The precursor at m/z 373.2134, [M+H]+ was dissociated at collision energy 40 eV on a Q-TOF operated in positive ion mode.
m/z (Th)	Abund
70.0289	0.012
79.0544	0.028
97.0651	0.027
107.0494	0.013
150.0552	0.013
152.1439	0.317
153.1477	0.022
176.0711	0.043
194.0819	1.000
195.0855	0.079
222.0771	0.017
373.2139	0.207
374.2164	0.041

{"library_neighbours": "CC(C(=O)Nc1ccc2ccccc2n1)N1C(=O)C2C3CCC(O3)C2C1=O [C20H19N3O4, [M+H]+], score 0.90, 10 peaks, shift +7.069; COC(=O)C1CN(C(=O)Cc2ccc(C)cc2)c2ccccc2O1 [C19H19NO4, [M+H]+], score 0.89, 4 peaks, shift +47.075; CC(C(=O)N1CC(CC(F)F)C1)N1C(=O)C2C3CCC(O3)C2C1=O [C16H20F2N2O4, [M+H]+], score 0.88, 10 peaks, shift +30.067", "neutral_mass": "372.2049", "formula": "C21H28N2O4", "smiles": "CC(C(=O)N1CC2C3CCC(C3)C2(C)C1)N1C(=O)C2C3CCC(O3)C2C1=O"}
